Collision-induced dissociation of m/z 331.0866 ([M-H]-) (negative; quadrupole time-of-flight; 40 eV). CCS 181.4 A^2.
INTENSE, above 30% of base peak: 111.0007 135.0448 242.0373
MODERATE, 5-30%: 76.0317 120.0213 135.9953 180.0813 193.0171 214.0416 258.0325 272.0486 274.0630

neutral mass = 332.0928
candidate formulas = C14H24Cl2F2S (-1.5 ppm), C23H12N2O (-3.3 ppm), C17H17ClN2O3 (+3.3 ppm), C9H22FN4O2PS2 (+9.9 ppm); 81 CHNOPSFCl formulas within 10 ppm
formula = C17H17ClN2O3
fragments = 274.0630 C15H13ClNO2-; 272.0486 C15H11ClNO2-; 258.0325 C14H9ClNO2-; 242.0373 C14H9ClNO-; 214.0416 C13H9ClN-; 180.0813 C13H10N-; 135.0448 C8H7O2-; 111.0007 C6H4Cl-
groups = ester; amide; methoxy; aniline nitrogen; benzene ring; aryl chloride
smiles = CNC(=O)c1cc(Cl)ccc1NCc1cccc(C(=O)OC)c1
